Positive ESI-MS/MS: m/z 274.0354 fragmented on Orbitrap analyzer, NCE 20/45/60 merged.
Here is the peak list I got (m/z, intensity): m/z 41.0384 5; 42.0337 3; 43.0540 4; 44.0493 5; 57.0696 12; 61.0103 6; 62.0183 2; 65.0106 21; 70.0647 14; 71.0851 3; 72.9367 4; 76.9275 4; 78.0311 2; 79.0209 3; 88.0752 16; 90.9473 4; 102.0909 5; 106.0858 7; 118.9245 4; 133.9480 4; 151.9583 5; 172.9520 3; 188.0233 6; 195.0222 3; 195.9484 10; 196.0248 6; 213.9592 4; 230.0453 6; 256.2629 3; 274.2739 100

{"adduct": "[M+Na]+", "formula": "C11H10ClN3O2", "smiles": "CCc1nc(C(=O)O)nn1-c1ccccc1Cl"}
